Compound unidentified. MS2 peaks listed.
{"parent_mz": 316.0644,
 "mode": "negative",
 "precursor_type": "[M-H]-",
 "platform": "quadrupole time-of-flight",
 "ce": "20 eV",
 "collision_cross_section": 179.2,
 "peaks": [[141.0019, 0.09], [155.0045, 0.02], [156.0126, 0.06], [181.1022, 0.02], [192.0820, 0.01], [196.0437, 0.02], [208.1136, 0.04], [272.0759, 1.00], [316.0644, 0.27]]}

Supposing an [M-H]- ion, M works out to 316.0644 + 1.0073 = 317.0717 Da.
59 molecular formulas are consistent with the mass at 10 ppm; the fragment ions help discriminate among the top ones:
C16H15NO4S -1.6 ppm, 100%
C9H15N7O2S2 -3.7 ppm, 95%
C9H21ClN3O3PS -4.1 ppm, 99%
With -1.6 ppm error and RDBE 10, C16H15NO4S fits the fragments better than the alternatives.
Consistent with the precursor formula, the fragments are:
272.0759 C15H14NO2S-, loss of carbon dioxide (CO2)
156.0126 C6H6NO2S-, loss of C10H8O2
141.0019 C6H5O2S-, loss of C10H9NO2
Possible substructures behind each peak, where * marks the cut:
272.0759 *c1ccc(S(=O)(=O)NCC2Cc3ccccc32)cc1
156.0126 *NS(=O)(=O)c1ccc(*)cc1
141.0019 *c1ccc(S(*)(=O)=O)cc1
Solution: 4-[({bicyclo[4.2.0]octa-1,3,5-trien-7-yl}methyl)sulfamoyl]benzoic acid (C16H15NO4S), SMILES O=C(O)c1ccc(S(=O)(=O)NCC2Cc3ccccc32)cc1.
